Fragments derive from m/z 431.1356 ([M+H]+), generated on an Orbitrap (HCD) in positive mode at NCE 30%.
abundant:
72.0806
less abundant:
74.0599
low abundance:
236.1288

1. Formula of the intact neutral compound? C20H22ClF3N2O3
2. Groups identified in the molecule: amide; tertiary amine; benzene ring; trifluoromethyl; aryl chloride
3. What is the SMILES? FC(F)(F)c1cc(NC(=O)c2c(OCC)cccc2OCCN(C)C)ccc1Cl
